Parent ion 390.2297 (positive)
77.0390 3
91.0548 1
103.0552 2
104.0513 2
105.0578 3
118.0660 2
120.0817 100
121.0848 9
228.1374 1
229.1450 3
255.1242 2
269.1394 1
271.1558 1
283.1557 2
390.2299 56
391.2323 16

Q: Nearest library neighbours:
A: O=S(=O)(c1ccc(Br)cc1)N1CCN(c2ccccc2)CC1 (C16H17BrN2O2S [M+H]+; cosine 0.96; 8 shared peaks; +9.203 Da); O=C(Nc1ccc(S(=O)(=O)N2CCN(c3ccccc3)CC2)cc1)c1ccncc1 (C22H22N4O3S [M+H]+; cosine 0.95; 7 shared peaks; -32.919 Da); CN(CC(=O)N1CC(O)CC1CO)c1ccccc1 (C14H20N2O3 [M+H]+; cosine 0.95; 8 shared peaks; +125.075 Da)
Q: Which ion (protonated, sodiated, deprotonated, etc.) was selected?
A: [M+H]+
Q: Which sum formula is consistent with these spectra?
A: C23H27N5O
Q: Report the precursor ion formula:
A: C23H28N5O+
Q: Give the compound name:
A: 3-[methyl(phenyl)amino]-N-(3-{5H,6H,7H,8H,9H-[1,2,4]triazolo[4,3-a]azepin-3-yl}phenyl)propanamide
Q: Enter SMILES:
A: CN(CCC(=O)Nc1cccc(-c2nnc3n2CCCCC3)c1)c1ccccc1
Q: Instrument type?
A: Bruker timsTOF Pro 2
Q: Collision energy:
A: stepped 20/40/60 eV
Q: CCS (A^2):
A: 198.4
